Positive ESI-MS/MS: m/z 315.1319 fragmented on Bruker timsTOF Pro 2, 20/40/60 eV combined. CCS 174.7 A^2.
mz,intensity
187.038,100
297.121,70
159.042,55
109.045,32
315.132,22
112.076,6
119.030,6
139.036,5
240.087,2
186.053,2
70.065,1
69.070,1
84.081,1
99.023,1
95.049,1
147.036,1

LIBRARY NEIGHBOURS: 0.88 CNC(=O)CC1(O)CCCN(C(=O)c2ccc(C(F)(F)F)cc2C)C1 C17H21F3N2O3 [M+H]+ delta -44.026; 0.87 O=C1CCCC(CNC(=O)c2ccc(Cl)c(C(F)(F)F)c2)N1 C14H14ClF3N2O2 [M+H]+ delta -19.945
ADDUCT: [M+H]+
NEUTRAL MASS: 314.1242
CANDIDATE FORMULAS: C11H23ClN2O6 (+0.5 ppm), C7H20Cl2N10 (-1.0 ppm), C15H17F3N2O2 (+1.3 ppm), C14H28Cl2OS (+2.6 ppm), C14H22ClF3O2 (-4.5 ppm); 47 CHNOPSFCl formulas within 10 ppm
FORMULA: C15H17F3N2O2
FRAGMENTS: 297.121 C15H16F3N2O+, 187.038 C9H6F3O+, 159.042 C8H6F3+
RDBE: 7
SMILES: Cc1ccc(C(=O)NCC2CCCC(=O)N2)cc1C(F)(F)F
